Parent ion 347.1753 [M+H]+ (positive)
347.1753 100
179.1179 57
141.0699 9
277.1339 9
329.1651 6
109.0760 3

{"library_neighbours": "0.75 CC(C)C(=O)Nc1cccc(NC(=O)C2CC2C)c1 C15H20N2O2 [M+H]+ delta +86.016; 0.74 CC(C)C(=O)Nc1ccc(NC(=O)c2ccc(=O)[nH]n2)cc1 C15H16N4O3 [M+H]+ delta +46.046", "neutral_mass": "346.1681", "candidate_formulas": "C22H22N2O2 (-0.3 ppm), C15H27F4O2P (-1.3 ppm), C19H26ClF3 (+1.5 ppm), C15H22N8S (-2.3 ppm), C19H23FN2O3 (-3.6 ppm); 25 CHNOPSFCl formulas within 5 ppm", "formula": "C22H22N2O2", "smiles": "CC(C)C(=O)Nc1cccc(NC(=O)Cc2cccc3ccccc23)c1", "instrument": "Orbitrap ID-X", "collision_energy": "NCE 20"}
